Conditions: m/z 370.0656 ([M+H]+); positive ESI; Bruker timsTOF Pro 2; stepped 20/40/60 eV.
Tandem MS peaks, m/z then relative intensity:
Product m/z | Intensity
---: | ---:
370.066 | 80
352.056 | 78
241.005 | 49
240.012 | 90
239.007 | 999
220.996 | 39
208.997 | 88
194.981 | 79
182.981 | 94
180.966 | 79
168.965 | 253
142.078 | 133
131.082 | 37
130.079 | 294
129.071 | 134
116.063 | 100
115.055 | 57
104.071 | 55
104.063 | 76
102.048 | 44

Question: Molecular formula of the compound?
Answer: C16H20BrNO4
Question: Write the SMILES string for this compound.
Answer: C(CN(C)C(=O)C1(c2cccc(Br)c2)CCOCC1)C(=O)O
